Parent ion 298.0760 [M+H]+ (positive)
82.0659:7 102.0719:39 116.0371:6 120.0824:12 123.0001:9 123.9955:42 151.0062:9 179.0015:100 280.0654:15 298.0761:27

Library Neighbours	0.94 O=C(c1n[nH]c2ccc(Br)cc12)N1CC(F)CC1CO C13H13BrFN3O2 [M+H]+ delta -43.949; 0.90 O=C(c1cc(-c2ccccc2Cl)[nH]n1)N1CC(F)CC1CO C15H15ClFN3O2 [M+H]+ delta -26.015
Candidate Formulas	C14H17ClNO2P (+0.6 ppm), C13H13ClFN3O2 (+2.3 ppm), C12H18Cl2FNO2 (-3.8 ppm); 44 CHNOPSFCl formulas within 10 ppm
Formula	C13H13ClFN3O2
Fragments	280.0654 C13H12ClFN3O+, 151.0062 C7H4ClN2+, 120.0824 C5H11FNO+, 116.0371 C7H4N2+, 102.0719 C5H9FN+, 82.0659 C5H8N+
Smiles	O=C(c1n[nH]c2ccc(Cl)cc12)N1CC(F)CC1CO
Instrument	Bruker timsTOF Pro 2
Collision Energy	20/40/60 eV combined
Ccs	165.6
